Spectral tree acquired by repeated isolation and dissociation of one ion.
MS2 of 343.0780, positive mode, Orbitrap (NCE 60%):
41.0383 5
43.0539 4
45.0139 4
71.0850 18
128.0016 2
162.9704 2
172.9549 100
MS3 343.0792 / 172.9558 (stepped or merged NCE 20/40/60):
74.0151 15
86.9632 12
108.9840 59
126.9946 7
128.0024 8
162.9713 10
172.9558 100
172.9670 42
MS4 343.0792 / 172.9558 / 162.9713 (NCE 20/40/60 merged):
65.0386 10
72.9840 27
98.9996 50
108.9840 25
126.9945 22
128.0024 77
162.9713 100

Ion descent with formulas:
C14H18BCl2N2O3+, minus C7H15BN2O2 gives C7H3Cl2O+
adduct: [M+H-H2O]+
formula: C14H19BCl2N2O4
smiles: CC(C)CC(NC(=O)CNC(=O)c1cc(Cl)ccc1Cl)B(O)O
name: Ixazomib
